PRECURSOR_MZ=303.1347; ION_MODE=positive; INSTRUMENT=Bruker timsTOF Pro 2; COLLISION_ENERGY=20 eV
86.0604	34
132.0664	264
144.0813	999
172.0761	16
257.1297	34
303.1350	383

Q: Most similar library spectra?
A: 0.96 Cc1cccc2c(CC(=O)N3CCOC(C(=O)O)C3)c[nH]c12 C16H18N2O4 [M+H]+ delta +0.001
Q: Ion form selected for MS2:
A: [M+H]+
Q: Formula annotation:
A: C16H18N2O4
Q: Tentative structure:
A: Cc1ccc2c(CC(=O)N3CCOC(C(=O)O)C3)c[nH]c2c1
